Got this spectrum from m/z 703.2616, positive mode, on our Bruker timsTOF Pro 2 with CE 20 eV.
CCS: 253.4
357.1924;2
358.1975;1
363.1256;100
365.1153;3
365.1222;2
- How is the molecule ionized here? [2M+Na]+
- Neutral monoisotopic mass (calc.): 340.1358
- Formula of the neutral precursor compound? C18H20N4OS
